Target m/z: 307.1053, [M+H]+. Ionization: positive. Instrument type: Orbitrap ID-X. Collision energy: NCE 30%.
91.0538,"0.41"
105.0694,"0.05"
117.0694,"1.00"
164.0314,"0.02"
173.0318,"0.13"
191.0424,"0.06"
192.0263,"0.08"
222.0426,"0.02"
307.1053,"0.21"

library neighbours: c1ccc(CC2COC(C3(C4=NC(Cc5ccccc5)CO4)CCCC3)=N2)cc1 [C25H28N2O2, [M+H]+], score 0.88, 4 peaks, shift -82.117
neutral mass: 306.0980
formula: C16H13F3N2O
smiles: n1cc(C(F)(F)F)ccc1C1=NC(Cc2ccccc2)CO1
